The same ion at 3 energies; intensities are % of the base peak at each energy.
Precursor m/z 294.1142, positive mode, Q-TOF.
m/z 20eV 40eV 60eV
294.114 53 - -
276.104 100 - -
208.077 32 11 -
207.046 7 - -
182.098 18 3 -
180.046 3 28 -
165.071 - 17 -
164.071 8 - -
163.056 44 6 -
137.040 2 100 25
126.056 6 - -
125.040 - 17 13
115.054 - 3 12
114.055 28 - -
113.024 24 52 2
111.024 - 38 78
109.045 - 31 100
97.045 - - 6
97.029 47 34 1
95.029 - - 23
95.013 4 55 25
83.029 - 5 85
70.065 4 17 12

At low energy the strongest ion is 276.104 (C15H15FNO3+), but at high energy 109.045 (C7H6F+) outgrows it.
What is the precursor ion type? [M+H]+. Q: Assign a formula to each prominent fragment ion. 276.104 C15H15FNO3+, 208.077 C11H11FNO2+, 182.098 C10H13FNO+, 180.046 C9H7FNO2+, 165.071 C10H10FO+, 163.056 C10H8FO+, 137.040 C8H6FO+, 125.040 C7H6FO+. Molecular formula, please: C15H16FNO4. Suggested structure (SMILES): O=C(N1CCC(Oc2ccc(F)cc2)C1)C1(C(=O)O)CC1. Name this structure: 1-[3-(4-fluorophenoxy)pyrrolidine-1-carbonyl]cyclopropane-1-carboxylic acid.
